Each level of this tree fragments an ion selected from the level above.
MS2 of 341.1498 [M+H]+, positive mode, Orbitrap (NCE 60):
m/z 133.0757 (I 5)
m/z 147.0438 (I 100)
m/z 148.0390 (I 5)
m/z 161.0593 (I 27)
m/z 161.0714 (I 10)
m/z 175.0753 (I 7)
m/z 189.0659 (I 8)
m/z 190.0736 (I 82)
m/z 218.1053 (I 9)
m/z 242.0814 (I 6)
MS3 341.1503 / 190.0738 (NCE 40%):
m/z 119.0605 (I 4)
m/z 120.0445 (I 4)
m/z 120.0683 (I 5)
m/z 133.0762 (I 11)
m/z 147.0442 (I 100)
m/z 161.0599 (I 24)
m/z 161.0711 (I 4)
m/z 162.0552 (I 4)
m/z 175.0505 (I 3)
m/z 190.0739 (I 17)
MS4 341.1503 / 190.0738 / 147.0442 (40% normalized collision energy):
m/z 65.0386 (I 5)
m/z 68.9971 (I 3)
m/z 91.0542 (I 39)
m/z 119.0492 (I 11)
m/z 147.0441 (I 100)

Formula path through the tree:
C19H21N2O4+, minus C9H11O2 gives C10H10N2O2+, minus CH3N2 gives C9H7O2+
{"formula": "C19H20N2O4", "smiles": "c1(OCC)ccc(-c2n[nH]c(C)c2Oc2cccc(OC)c2)c(O)c1"}
